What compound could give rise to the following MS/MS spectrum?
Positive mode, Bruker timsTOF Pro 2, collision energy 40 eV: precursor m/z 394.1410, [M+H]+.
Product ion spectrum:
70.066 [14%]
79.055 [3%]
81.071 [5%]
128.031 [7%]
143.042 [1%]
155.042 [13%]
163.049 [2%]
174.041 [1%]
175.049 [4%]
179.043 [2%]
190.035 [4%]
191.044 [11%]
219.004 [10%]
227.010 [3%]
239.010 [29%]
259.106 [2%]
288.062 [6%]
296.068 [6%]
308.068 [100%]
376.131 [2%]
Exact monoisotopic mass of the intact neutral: 393.1334. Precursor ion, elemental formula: C16H23F3N3O3S+. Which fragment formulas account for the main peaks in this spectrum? 308.068 C11H13F3N3O2S+, 296.068 C10H13F3N3O2S+, 288.062 C11H12F2N3O2S+, 128.031 C6H4F2N+, 70.066 C4H8N+. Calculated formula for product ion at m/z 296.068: C10H13F3N3O2S+. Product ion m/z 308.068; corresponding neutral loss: C5H10O. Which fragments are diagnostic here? 70.066 = pyrrolinium (proline/pyrrolidine immonium). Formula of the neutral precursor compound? C16H22F3N3O3S. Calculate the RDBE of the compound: 6. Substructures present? alcohol, aniline nitrogen, sulfonamide, pyridine, pyrrolidine, trifluoromethyl. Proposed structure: O=S(=O)(c1cnc(NCCC2(O)CCC2)c(C(F)(F)F)c1)N1CCCC1.
